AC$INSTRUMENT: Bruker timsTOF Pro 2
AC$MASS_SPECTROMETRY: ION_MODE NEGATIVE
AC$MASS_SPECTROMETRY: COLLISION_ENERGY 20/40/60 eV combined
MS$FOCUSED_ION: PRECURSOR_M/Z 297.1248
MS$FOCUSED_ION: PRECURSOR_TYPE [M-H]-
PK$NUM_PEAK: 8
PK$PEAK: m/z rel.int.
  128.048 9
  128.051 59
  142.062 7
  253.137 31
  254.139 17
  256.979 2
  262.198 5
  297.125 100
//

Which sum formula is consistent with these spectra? C17H18N2O3. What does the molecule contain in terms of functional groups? carboxylic acid, amide, benzene ring, pyridine, piperidine. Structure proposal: CC1CCC(C(=O)O)CN1C(=O)c1cccc2cccnc12.
